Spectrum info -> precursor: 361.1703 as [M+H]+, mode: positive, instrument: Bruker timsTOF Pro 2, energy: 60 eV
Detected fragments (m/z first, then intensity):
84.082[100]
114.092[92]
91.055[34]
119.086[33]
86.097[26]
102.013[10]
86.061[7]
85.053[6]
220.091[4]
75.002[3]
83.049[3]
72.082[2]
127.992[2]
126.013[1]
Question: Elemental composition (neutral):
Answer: C18H24N4O2S
Question: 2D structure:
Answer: CCN1CCOC(C(=O)Nc2nnc(C(C)(C)c3ccccc3)s2)C1
